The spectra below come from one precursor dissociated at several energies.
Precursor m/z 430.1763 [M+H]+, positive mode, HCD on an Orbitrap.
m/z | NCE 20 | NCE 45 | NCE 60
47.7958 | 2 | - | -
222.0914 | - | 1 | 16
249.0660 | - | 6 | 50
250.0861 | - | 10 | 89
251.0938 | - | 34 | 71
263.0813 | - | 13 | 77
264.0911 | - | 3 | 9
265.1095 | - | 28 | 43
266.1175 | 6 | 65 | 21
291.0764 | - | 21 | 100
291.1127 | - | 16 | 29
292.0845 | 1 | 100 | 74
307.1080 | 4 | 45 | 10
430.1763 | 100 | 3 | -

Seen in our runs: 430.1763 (C25H24N3O4+) tops the low-energy scan, 291.0764 (C17H11N2O3+) tops the high-energy scan.
FRAGMENTS: 307.1080 C18H15N2O3+; 292.0845 C17H12N2O3+; 291.1127 C18H15N2O2+; 291.0764 C17H11N2O3+; 266.1175 C17H16NO2+; 265.1095 C17H15NO2+; 263.0813 C16H11N2O2+; 251.0938 C16H13NO2+
FORMULA: C25H23N3O4
SMILES: COc1ccc(-c2cc(C(=O)NN=C(C)c3ccc(C)o3)c3ccccc3n2)c(OC)c1
